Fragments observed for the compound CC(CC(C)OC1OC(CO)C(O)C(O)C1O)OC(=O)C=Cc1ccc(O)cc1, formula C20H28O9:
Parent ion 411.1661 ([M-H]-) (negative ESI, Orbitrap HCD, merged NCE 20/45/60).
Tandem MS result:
strong (>30%): 117.034 [C8H5O-] 119.050 [C8H7O-] 145.029 [C9H5O2-] 163.040 [C9H7O3-] 411.164 [C20H27O9-]
medium (5-30%): 59.013 [C2H3O2-]
weak (<5%): 71.014 [C3H3O2-] 101.024 [C4H5O3-]
